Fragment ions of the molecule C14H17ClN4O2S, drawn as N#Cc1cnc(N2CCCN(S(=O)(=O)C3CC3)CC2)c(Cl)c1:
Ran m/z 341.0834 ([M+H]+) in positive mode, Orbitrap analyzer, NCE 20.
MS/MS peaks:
83.0725  3%
162.0576  4%
165.0910  3%
193.0854  21%
194.0471  4%
341.0831  100%
